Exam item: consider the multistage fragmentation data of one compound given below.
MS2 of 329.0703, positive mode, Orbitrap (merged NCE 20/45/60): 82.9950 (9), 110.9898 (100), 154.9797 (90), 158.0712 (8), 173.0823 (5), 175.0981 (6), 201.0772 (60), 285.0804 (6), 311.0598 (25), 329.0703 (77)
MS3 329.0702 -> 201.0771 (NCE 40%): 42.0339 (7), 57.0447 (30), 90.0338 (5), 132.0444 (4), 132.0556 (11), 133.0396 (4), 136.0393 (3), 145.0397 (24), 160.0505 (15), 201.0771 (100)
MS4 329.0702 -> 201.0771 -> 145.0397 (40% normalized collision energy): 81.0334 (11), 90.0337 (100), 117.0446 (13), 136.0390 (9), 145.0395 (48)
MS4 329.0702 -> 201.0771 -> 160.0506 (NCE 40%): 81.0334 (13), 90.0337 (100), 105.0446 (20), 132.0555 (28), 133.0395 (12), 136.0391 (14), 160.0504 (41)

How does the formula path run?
C15H13N4O3S+ -(C5H4O2S)-> C10H9N4O+ -(C2H4N2)-> C8H5N2O+
C15H13N4O3S+ -(C5H4O2S)-> C10H9N4O+ -(C2H3N)-> C8H6N3O+
- In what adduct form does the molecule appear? [M+H]+
- Determine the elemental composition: C15H12N4O3S
- Molecule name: 5-{[3-(5-methyl-1H-1,2,4-triazol-3-yl)phenyl]carbamoyl}thiophene-2-carboxylic acid
- SMILES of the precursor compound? Cc1nc(-c2cccc(NC(=O)c3ccc(C(=O)O)s3)c2)n[nH]1
